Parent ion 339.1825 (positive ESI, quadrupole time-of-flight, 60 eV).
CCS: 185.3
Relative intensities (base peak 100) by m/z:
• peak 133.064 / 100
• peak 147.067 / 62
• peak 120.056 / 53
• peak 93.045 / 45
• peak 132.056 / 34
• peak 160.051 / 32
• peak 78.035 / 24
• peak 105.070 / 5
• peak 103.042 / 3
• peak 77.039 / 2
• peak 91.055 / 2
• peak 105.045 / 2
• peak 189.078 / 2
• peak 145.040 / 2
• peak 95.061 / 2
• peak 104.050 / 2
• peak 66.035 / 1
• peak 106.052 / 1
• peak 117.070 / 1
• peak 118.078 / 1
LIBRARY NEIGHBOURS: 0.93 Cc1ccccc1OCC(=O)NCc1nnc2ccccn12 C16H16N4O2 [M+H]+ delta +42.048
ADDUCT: [M+H]+
NEUTRAL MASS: 338.1743
CANDIDATE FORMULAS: C18H27ClN2O2 (-2.6 ppm), C19H22N4O2 (+2.8 ppm), C14H20F2N8 (-7.9 ppm); 37 CHNOPSFCl formulas within 10 ppm
FORMULA: C19H22N4O2
FRAGMENTS: 160.051 C8H6N3O+; 147.067 C7H7N4+; 133.064 C9H9O+; 132.056 C7H6N3+; 120.056 C6H6N3+
GROUPS: amide, benzene ring, pyridine
SMILES: Cc1ccc(C(C)C)cc1OCC(=O)NCc1nnc2ccccn12
